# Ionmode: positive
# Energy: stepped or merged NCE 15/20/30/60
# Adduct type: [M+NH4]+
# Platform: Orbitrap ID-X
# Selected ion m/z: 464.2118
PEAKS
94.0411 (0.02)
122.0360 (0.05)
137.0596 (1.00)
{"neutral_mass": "446.1788", "candidate_formulas": "C17H28ClFN8OS (+0.1 ppm), C10H27F4N8O5P (+0.4 ppm), C19H32Cl2N6S (-1.5 ppm), C20H30O11 (-1.9 ppm), C17H36ClN2O5PS (+1.9 ppm); 104 CHNOPSFCl formulas within 5 ppm", "formula": "C20H30O11", "smiles": "CCC(C)(O)C(O)C(=O)OCc1ccc(OC2OC(CO)C(O)C(O)C2O)c(OC)c1"}
